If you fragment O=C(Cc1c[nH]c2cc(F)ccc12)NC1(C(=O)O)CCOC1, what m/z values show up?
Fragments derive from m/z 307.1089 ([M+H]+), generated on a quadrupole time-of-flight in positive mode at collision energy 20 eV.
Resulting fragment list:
> 30 %: m/z 97.076 148.056 307.110
5–30 %: m/z 86.060 123.056 132.066 214.062 261.105
CCS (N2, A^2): 165.2
